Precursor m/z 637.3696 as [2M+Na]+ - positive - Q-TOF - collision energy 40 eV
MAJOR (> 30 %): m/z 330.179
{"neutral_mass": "307.1896", "formula": "C16H25N3O3", "smiles": "CCC(CC1CCCC1)C(=O)N1CCOCC1c1ncon1"}
